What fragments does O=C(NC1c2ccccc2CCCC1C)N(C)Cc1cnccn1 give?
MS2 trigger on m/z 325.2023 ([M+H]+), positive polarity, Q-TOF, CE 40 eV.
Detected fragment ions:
[[81.045, 24]; [93.045, 25]; [95.061, 4]; [115.055, 5]; [117.070, 100]; [124.088, 96]; [150.067, 6]; [159.117, 11]]
Ion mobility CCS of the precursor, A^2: 180.3
